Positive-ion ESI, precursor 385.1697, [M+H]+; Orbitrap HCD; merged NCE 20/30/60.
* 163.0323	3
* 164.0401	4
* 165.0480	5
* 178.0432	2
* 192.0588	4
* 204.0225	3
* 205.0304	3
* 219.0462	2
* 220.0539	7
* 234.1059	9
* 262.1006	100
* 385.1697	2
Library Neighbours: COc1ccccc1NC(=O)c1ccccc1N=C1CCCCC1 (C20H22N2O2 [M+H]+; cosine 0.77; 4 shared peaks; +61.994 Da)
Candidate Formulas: C20H24N4O2S (+1.1 ppm), C18H31Cl2FO3 (-2.6 ppm), C9H24ClF3N8O3 (+3.2 ppm); 45 CHNOPSFCl formulas within 5 ppm
Formula: C20H24N4O2S
Groups: amide; methoxy; thioether; benzene ring
Smiles: COc1ccccc1NC(=O)CSc1nnc2c(n1)C1(C)CCC2C1(C)C
